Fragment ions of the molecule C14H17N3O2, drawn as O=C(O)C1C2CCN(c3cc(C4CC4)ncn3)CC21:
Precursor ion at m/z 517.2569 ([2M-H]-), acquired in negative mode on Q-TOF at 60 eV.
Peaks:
MAJOR (> 30 %) at m/z 185.1089 [C12H13N2-]	258.1256 [C14H16N3O2-].
MODERATE (5–30 %) at m/z 214.1358 [C13H16N3-]	159.0936 [C10H11N2-]	186.1028 [C11H12N3-]	133.0776 [C8H9N2-]	119.0626 [C7H7N2-]	188.1191 [C11H14N3-].
MINOR (≤ 5 %) at m/z 143.0615 [C9H7N2-]	134.0745 [C7H8N3-].
